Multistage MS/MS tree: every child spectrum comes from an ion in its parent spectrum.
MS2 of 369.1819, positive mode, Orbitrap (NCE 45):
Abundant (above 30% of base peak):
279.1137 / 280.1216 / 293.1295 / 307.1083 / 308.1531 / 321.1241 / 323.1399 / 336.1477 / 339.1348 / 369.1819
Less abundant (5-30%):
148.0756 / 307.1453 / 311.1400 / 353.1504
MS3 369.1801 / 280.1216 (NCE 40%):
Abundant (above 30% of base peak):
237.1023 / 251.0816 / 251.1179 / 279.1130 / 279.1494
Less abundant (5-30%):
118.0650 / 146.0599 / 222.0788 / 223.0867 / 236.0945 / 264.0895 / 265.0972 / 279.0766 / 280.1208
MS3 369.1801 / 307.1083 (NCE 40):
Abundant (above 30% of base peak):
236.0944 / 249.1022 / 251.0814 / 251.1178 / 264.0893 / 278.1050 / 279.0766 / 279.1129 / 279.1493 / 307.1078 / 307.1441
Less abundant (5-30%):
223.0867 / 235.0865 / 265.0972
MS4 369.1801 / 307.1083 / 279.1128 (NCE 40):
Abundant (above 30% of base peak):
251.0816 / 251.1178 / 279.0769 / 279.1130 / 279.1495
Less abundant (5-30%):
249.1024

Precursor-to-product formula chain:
C21H25N2O4+, minus C4H9O2 gives C17H16N2O2+
C21H25N2O4+, minus C3H10O gives C18H15N2O3+, minus CO gives C17H15N2O2+
{"adduct": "[M+H]+", "formula": "C21H24N2O4", "name": "Tubulin inhibitor 1", "smiles": "CCOc1ccc(-c2cn(C)nc2-c2cc(OC)c(OC)c(OC)c2)cc1"}
